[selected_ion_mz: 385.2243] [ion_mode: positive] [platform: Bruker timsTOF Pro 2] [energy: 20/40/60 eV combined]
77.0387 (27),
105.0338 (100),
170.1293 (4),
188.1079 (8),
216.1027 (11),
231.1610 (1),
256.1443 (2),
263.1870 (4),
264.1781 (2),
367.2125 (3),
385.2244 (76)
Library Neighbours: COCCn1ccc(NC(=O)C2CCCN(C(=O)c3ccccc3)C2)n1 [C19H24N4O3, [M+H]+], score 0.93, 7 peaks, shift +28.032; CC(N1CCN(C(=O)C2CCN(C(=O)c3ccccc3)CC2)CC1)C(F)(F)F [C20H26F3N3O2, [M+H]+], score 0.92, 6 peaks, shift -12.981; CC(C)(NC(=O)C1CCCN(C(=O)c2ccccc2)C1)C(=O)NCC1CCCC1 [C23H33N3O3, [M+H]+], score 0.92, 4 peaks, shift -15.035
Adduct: [M+H]+
Neutral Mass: 384.2161
Formula: C21H28N4O3
Fragments: 367.2125 C21H27N4O2+; 263.1870 C14H23N4O+; 216.1027 C13H14NO2+; 188.1079 C12H14NO+; 170.1293 C8H16N3O+; 105.0338 C7H5O+; 77.0387 C6H5+
Groups: amide; methoxy; benzene ring; piperidine; pyrazole
Smiles: COCCn1nc(C)c(NC(=O)C2CCCN(C(=O)c3ccccc3)C2)c1C
